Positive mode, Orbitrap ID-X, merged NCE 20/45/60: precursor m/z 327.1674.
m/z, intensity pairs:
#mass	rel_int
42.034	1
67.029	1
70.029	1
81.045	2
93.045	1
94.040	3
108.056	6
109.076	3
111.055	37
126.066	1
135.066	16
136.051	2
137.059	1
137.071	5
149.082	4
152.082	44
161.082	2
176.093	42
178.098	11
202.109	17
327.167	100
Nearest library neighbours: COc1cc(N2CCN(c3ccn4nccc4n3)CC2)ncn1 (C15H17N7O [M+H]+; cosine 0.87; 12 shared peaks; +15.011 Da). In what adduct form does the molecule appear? [M+H]+. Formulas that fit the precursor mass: C16H32Cl2S (-0.2 ppm), C15H18N8O (-0.7 ppm), C14H30O4S2 (+4.8 ppm); 20 CHNOPSFCl formulas within 5 ppm. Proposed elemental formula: C15H18N8O. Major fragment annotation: 202.109 C10H12N5+; 176.093 C8H10N5+; 152.082 C7H10N3O+; 135.066 C6H7N4+; 111.055 C5H7N2O+. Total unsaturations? 11. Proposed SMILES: COc1cc(N2CCN(c3nccn4c(C)nnc34)CC2)ncn1.
